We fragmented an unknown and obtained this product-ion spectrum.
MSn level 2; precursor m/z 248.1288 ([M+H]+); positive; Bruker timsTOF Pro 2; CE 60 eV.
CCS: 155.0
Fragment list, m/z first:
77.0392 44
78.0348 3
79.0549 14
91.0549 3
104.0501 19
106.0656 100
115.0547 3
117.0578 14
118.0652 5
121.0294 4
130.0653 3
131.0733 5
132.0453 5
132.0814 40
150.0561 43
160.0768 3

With [M+H]+ as the ion type, we get M = 248.1288 - 1.0073 = 247.1215.
Within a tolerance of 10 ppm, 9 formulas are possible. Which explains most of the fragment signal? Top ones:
C14H17NO3 +2.8 ppm, 100%
C12H14FN5 -7.3 ppm, 82%
C7H14FN7O2 +9.0 ppm, 93%
The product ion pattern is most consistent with C14H17NO3 (mass error +2.8 ppm, RDBE 7).
Annotated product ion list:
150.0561 C8H8NO2+, loss of C6H10O
132.0814 C9H10N+, loss of C5H8O3
117.0578 C8H7N+, loss of C6H11O3
106.0656 C7H8N+, loss of C7H10O3
104.0501 C7H6N+, loss of C7H12O3
79.0549 C6H7+, loss of C8H11NO3
77.0392 C6H5+, loss of C8H13NO3; phenyl
Fragments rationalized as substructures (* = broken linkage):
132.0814 *c1cccc2c1CCCN2*
Hence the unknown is CC(C)C(=O)N1CCCc2c(C(=O)O)cccc21, corresponding to C14H17NO3.
